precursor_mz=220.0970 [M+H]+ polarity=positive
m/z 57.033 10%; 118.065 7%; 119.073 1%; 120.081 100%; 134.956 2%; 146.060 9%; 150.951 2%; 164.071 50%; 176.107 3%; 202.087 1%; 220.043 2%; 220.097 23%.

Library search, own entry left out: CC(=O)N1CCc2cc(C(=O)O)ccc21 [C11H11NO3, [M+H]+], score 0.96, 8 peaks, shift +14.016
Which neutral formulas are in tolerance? C12H13NO3 (+0.8 ppm), C10H15F2NS (+1.8 ppm), C9H14FNO4 (-4.4 ppm), C7H14ClN5O (+4.7 ppm)
What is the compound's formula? C12H13NO3
Deduced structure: CCC(=O)N1CCc2cc(C(=O)O)ccc21
MS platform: Orbitrap ID-X
Which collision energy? NCE 30%
